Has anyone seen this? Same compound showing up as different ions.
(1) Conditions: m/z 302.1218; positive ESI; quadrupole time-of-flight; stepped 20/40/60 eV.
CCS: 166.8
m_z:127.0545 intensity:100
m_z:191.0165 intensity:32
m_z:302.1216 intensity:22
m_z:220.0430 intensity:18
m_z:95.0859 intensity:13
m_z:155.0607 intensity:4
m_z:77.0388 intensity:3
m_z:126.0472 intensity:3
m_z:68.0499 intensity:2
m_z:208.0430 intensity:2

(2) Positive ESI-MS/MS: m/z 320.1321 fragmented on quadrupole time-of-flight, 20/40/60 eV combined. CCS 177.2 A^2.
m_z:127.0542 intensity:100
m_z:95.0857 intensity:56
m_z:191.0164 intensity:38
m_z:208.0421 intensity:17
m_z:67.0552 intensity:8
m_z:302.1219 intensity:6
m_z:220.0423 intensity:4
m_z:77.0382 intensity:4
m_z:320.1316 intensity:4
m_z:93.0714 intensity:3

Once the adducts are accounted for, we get 319.1251 from 302.1218 as [M+H-H2O]+, 319.1248 from 320.1321 as [M+H]+.
Formula	C17H21NO3S
Fragments	from the [M+H-H2O]+ precursor, 220.0430 C11H10NO2S+; 191.0165 C10H7O2S+; 127.0545 C10H7+; 95.0859 C7H11+
Smiles	O=S(=O)(NCC1CCCC(O)C1)c1ccc2ccccc2c1
Name	N-[(3-hydroxycyclohexyl)methyl]naphthalene-2-sulfonamide
